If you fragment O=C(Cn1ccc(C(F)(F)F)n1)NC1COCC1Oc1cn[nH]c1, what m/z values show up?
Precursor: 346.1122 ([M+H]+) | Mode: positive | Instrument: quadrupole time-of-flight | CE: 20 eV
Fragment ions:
n|m/z|Intensity|annotation
1|107.061|80|
2|123.056|50|C6H7N2O+
3|135.056|441|
4|149.033|52|C5H4F3N2+
5|153.066|230|C7H9N2O2+
6|194.054|171|C6H7F3N3O+
7|238.074|158|
8|284.076|65|C11H9F3N5O+
9|306.101|377|C13H13FN5O3+
10|326.107|441|C13H14F2N5O3+
11|328.103|188|C13H13F3N5O2+
12|346.113|999|C13H15F3N5O3+
Ion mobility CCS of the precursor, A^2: 168.8
